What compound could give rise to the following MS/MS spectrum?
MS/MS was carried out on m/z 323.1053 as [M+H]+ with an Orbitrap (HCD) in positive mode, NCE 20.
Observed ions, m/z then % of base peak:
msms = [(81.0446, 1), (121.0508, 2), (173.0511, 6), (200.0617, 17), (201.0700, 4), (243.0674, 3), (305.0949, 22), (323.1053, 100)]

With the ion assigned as [M+H]+, the free molecule has mass 323.1053 - 1.0073 = 322.0980.
Of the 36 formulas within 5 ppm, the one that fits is C16H11FN6O (+0.6 ppm, RDBE 14).
Main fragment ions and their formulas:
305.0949 C16H10FN6+, loss of water (H2O)
243.0674 C12H8FN4O+, loss of C4H4N2
200.0617 C11H7FN3+, loss of C5H5N3O
What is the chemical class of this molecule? Diazanaphthalenes / Benzodiazines
Everything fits O=C(NNc1nc2cc(F)ccc2n2cccc12)c1cnccn1, a C16H11FN6O molecule.
